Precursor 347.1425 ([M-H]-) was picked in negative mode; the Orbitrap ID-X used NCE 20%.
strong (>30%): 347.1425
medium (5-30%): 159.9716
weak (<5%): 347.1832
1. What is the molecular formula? C16H18F2N6O
